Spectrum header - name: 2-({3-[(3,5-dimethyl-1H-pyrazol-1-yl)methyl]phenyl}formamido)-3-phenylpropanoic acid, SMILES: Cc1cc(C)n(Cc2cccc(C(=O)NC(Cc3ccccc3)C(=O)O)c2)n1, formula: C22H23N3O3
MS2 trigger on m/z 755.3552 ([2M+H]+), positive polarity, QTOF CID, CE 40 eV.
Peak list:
213.103=125
231.113=27
282.114=31
378.182=1000
